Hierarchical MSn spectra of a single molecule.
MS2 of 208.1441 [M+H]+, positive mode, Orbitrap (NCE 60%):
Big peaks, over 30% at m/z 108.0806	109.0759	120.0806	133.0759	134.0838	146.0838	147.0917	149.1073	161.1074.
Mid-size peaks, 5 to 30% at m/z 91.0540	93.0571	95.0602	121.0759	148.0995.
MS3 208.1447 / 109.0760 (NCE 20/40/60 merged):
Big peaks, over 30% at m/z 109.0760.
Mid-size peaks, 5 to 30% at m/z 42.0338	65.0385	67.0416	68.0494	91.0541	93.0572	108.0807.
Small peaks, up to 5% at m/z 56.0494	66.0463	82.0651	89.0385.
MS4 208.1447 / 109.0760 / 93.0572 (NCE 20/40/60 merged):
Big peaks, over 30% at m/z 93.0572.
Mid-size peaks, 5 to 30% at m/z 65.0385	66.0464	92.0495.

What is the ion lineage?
C11H18N3O+, minus C5H9NO gives C6H9N2+, minus H2N gives C6H7N+
FORMULA	C11H17N3O
SMILES	Cn1cnc2c1CCNC21CCOCC1
